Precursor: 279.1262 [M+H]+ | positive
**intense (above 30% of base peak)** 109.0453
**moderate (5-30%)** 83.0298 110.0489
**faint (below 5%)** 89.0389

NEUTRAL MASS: 278.1179
FORMULA: C13H15FN4O2
PRECURSOR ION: C13H16FN4O2+
SMILES: CN(Cc1ccc(F)cc1)C(=O)Cn1ncn(C)c1=O
INSTRUMENT: Bruker timsTOF Pro 2
COLLISION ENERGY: 20/40/60 eV combined
CCS: 161.9
